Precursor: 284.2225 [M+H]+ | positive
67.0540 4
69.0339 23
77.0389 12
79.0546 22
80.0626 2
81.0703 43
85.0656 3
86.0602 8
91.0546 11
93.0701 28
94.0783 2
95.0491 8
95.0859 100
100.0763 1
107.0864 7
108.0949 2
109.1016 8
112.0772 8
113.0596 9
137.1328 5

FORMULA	C16H29NO3
SMILES	CC1CC(C)(C)CC(CO)(NC(=O)C2CCOC2C)C1
INSTRUMENT	Bruker timsTOF Pro 2
COLLISION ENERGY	60 eV
CCS	163.8
